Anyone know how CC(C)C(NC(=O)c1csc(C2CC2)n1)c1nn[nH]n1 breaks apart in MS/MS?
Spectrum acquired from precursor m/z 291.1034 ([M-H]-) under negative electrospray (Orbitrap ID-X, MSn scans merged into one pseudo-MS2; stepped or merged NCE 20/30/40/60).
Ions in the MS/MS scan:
- Low (0-5%): 95.0614, 123.0674, 124.0225
- Mid (5-30%): 42.0093, 56.9803, 167.0278
- High (30-100%): 41.9983, 291.1027
